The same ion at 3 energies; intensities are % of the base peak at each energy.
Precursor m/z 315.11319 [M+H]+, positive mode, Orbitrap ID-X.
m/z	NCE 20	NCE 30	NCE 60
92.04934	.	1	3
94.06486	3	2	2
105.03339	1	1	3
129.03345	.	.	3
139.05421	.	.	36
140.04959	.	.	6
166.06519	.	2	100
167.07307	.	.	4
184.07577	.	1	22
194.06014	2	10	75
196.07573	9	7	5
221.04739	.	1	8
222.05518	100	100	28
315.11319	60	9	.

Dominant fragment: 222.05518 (C14H8NO2+) at low energy, 166.06519 (C12H8N+) at high energy.
Fragments: 222.05518 C14H8NO2+, 194.06014 C13H8NO+, 166.06519 C12H8N+
Formula: C20H14N2O2
Name: N,3-diphenyl-2,1-benzoxazole-5-carboxamide
Smiles: O=C(Nc1ccccc1)c1ccc2noc(-c3ccccc3)c2c1
